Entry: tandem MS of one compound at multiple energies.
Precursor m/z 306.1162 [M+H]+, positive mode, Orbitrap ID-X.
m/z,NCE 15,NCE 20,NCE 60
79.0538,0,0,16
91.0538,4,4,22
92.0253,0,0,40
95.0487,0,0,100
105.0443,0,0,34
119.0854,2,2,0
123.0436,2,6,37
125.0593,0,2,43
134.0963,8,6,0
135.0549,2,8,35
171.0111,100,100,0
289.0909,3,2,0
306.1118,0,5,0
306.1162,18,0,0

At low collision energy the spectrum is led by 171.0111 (C7H7O3S+); at high energy, 95.0487 (C6H7O+) takes over.
Molecular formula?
C16H19NO3S
Connectivity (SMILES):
COc1ccc(S(=O)(=O)NCCCc2ccccc2)cc1
